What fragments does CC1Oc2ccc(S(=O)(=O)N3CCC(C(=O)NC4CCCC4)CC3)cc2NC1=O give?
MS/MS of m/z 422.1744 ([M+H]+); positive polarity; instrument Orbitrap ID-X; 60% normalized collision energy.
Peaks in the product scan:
≤ 5 %: 55.018 [C3H3O+], 68.049 [C4H6N+], 83.073 [C5H9N+], 98.060 [C5H8NO+], 119.049 [C8H7O+]
5–30 %: 69.070 [C5H9+], 82.065 [C5H8N+], 84.081 [C5H10N+], 86.096 [C5H12N+], 106.065 [C7H8N+], 124.039, 162.055 [C9H8NO2+]
> 30 %: 178.050, 180.065, 190.061, 226.017 [C9H8NO4S+]
